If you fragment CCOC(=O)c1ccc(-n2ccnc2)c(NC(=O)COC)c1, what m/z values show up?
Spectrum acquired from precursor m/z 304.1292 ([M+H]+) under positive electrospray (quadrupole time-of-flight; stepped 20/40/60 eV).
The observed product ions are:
155.061;7
181.064;6
182.072;23
189.066;9
202.061;5
214.061;8
216.077;21
226.061;15
254.093;15
276.098;14
286.118;8
304.130;100
CCS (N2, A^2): 174.9
